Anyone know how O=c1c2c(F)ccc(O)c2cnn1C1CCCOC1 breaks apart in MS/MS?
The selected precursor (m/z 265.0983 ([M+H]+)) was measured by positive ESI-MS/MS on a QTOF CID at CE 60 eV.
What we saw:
181.0412 : 530 <C8H6FN2O2+>, 166.0289 : 97, 164.0146 : 473 <C8H3FNO2+>, 163.0306 : 196 <C8H4FN2O+>, 152.0271 : 459,
136.0198 : 306, 124.0319 : 653, 123.0245 : 906, 120.0243 : 133, 111.0242 : 187,
110.0170 : 79, 108.0248 : 999, 106.0287 : 110, 105.0449 : 140, 96.0372 : 345,
95.0297 : 128, 88.0185 : 284, 83.0297 : 341, 81.0139 : 203, 78.0339 : 167
